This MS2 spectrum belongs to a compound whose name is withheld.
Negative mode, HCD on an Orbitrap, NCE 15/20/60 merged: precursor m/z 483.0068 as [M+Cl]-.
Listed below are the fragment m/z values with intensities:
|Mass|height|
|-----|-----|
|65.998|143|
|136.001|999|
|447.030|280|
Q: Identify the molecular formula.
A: C17H15F3N2O5S2
Q: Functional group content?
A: methoxy, aniline nitrogen, sulfonamide, benzene ring, thiophene, trifluoromethyl
Q: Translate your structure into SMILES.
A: COc1ccc(NS(=O)(=O)c2cc(-c3cc(C(F)(F)F)on3)sc2C)cc1OC
